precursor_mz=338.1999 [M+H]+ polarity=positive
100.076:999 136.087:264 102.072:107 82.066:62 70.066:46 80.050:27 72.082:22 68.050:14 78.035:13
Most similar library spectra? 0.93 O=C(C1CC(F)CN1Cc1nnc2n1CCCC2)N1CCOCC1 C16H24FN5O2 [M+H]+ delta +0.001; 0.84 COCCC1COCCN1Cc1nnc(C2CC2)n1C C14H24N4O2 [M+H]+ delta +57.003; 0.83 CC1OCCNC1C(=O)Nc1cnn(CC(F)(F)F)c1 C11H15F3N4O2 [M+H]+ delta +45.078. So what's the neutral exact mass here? 337.1914. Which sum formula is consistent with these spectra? C16H24FN5O2. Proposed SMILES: C1CC1n1c(C)nnc1CN1CC(F)CC1C(=O)N1CCOCC1. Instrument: Bruker timsTOF Pro 2. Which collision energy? 60 eV.
